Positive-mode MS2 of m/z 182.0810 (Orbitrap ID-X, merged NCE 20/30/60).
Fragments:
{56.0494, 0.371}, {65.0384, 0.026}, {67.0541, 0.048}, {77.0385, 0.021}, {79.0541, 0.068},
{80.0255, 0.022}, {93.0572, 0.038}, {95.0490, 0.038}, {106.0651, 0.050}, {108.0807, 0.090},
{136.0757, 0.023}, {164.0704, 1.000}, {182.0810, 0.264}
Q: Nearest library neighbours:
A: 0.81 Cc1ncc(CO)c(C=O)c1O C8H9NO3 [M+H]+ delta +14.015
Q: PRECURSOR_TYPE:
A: [M+H]+
Q: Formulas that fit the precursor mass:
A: C7H13F2NS (+0.3 ppm), C9H11NO3 (-0.9 ppm), C4H12ClN5O (+3.8 ppm)
Q: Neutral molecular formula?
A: C9H11NO3
Q: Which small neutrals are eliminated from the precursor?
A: H2O (water) to 164.0704
Q: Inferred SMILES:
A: Cc1cc(C)n(C)c(=O)c1C(=O)O
